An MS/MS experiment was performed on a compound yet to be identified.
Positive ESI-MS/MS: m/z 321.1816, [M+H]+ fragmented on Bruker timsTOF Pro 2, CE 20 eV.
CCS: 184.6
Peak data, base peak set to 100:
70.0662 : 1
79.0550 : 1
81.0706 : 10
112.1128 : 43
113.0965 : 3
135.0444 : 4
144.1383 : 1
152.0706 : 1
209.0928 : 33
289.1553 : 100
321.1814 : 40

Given [M+H]+, one obtains M = 321.1816 - 1.0073 = 320.1743 Da.
For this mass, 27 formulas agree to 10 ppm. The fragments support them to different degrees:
C10H24N8O2S +0.1 ppm, 92%
C17H24N2O4 +2.2 ppm, 93%
C15H26F2N2OS +2.9 ppm, 91%
C12H25ClN6O2 +4.9 ppm, 91%
C11H25N6O3P +5.5 ppm, 76%
Parsimony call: C17H24N2O4 (+2.2 ppm, RDBE 7) beats C10H24N8O2S, which covers the fragments equally but needs more heteroatom kinds.
Fragment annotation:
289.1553 C16H21N2O3+, loss of methanol (CH4O)
209.0928 C10H13N2O3+, loss of C7H12O
135.0444 C8H7O2+, loss of C9H18N2O2
112.1128 C7H14N+, loss of C10H11NO4
81.0706 C6H9+, loss of C11H16N2O4
Cleavage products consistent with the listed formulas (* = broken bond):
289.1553 *C1CCC(N(C)C(=O)NCc2ccc(C(=O)O)cc2)CC1
209.0928 *N(C)C(=O)NCc1ccc(C(=O)O)cc1
135.0444 *Cc1ccc(C(=O)O)cc1
112.1128 *C1CCC(N(*)C)CC1
Formula C17H24N2O4 - structure COC1CCC(N(C)C(=O)NCc2ccc(C(=O)O)cc2)CC1.
A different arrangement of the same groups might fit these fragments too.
